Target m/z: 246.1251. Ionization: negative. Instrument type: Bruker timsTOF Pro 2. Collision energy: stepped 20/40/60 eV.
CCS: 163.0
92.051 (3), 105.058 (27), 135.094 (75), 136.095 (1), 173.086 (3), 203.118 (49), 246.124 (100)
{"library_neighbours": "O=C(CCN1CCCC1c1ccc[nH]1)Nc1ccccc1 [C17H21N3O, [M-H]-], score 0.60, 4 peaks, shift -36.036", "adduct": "[M-H]-", "formula": "C13H17N3O2", "fragments": "203.118 C12H15N2O-; 135.094 C8H11N2-; 105.058 C7H7N-; 92.051 C6H6N-", "neutral_losses": "CHNO (isocyanic acid) to 203.118", "rdbe": "7", "groups": "amide; secondary amine; benzene ring", "name": "N'1-{3-[(methylamino)methyl]phenyl}cyclopropane-1,1-dicarboxamide", "smiles": "CNCc1cccc(NC(=O)C2(C(N)=O)CC2)c1"}
